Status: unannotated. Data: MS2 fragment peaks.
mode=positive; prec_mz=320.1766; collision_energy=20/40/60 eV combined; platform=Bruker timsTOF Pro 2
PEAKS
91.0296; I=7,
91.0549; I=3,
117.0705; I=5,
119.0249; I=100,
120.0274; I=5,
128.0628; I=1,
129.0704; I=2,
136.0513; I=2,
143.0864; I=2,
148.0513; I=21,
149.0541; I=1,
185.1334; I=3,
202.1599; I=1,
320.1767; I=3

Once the [M+H]+ adduct is accounted for, M = 320.1766 - 1.0073 = 319.1693 Da.
The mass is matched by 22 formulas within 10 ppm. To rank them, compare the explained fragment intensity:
C17H22FN3O2 -0.9 ppm, 96%
C20H21N3O +2.7 ppm, 96%
C17H25N3OS -7.9 ppm, 96%
Tie-break: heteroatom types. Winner C20H21N3O (+2.7 ppm, RDBE 12); runner-up C17H22FN3O2 needs more element kinds.
Can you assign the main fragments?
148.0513 C7H6N3O+, loss of C13H16
119.0249 C6H3N2O+, loss of C14H19N
117.0705 C9H9+, loss of C11H13N3O
91.0296 C5H3N2+, loss of C15H19NO
Parts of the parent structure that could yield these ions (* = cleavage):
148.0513 *CN(*)C(=O)c1c[nH]c(C#N)c1
119.0249 *C(=O)c1c[nH]c(C#N)c1
91.0296 *c1c[nH]c(C#N)c1
The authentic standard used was 4-{1-phenyl-2-azaspiro[3.5]nonane-2-carbonyl}-1H-pyrrole-2-carbonitrile, C20H21N3O, SMILES N#Cc1cc(C(=O)N2CC3(CCCCC3)C2c2ccccc2)c[nH]1.
